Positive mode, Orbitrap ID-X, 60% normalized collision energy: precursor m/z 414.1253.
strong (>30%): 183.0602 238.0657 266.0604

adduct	[M+H]+
formula	C24H16FN3O3
groups	methoxy, benzene ring, pyridine, aryl fluoride
smiles	c1(-c2cn(-c3cccc(F)c3)c(=O)c3ccccc23)nc(-c2ccccc2OC)no1
